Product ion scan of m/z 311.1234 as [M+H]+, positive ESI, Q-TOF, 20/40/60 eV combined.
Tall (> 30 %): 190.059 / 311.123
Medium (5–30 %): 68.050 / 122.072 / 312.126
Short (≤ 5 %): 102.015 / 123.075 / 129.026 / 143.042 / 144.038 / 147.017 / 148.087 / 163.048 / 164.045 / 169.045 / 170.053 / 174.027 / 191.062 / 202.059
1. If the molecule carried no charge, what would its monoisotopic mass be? 310.1154
2. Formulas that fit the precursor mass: C13H13F3N6 (+2.4 ppm), C18H18N2OS (+6.9 ppm), C12H23FN2O2S2 (-7.7 ppm), C12H20F6S (-9.2 ppm), C7H18ClF3N6O2 (+9.5 ppm); 47 CHNOPSFCl formulas within 10 ppm
3. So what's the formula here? C13H13F3N6
4. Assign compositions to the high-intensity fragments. 190.059 C7H7F3N3+, 170.053 C7H6F2N3+, 147.017 C5H2F3N2+, 122.072 C6H8N3+
5. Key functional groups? pyrimidine; trifluoromethyl
6. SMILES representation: FC(F)(F)c1ccnc(N2CCn3c(nnc3C3CC3)C2)n1
